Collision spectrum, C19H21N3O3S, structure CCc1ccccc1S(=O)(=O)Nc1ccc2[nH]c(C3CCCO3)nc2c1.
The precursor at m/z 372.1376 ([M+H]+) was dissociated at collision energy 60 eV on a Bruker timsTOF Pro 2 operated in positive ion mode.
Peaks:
119.061 109 C7H7N2+
132.057 94 C7H6N3+
133.064 235
145.077 151 C9H9N2+
146.072 995 C8H8N3+
157.076 122 C10H9N2+
158.072 501 C9H8N3+
158.084 298 C10H10N2+
159.079 143
169.077 148 C11H9N2+
170.072 483 C10H8N3+
172.087 906 C10H10N3+
183.079 172
184.088 547 C11H10N3+
185.095 999
203.105 413
Collision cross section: 195.4
